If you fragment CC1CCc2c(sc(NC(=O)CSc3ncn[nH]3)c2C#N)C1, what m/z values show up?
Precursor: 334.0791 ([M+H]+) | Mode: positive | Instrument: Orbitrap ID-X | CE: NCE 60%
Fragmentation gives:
<p m="55.0288" h="6"/>; <p m="70.0396" h="8"/> "C2H4N3+"; <p m="102.0116" h="8"/> "C2H4N3S+"
<p m="114.0117" h="100"/> "C3H4N3S+"; <p m="132.0222" h="12"/>; <p m="142.0066" h="10"/> "C4H4N3OS+"
<p m="193.0793" h="8"/> "C10H13N2S+"; <p m="205.0795" h="5"/> "C11H13N2S+"
